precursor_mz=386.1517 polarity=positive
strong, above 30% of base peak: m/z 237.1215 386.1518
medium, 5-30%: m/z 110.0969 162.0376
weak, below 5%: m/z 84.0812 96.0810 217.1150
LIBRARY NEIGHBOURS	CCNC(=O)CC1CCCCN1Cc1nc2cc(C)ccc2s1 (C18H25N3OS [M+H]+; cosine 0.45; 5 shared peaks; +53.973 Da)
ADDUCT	[M+H]+
NEUTRAL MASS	385.1436
CANDIDATE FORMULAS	C10H24ClF4N7S (+1.5 ppm), C18H22F3N3OS (+2.2 ppm), C18H25FNO5P (-2.6 ppm), C12H21F2N5O7 (+9.1 ppm); 105 CHNOPSFCl formulas within 10 ppm
FORMULA	C18H22F3N3OS
SMILES	Cc1ccc2sc(CN3CCCC(CNC(=O)CC(F)(F)F)C3)nc2c1
NAME	3,3,3-trifluoro-N-({1-[(5-methyl-1,3-benzothiazol-2-yl)methyl]piperidin-3-yl}methyl)propanamide
INSTRUMENT	Bruker timsTOF Pro 2
COLLISION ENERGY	stepped 20/40/60 eV
CCS	186.8
